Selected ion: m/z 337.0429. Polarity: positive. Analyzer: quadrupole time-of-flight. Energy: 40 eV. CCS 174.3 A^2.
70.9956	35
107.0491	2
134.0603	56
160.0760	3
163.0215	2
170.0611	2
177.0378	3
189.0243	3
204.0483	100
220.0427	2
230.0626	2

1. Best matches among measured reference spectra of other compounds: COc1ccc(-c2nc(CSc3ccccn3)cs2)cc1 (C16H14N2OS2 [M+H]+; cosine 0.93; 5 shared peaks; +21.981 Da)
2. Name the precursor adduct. [M+H]+
3. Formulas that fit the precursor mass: C9H15ClF2N2O5S (-0.6 ppm), C13H12N4O3S2 (+1.6 ppm), C11H14FN2O5PS (+3.3 ppm); 125 CHNOPSFCl formulas within 10 ppm
4. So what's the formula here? C13H12N4O3S2
5. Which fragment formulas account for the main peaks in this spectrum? 204.0483 C11H10NOS+
6. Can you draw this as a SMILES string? COc1cccc(-c2nc(CS(=O)(=O)c3nnc[nH]3)cs2)c1
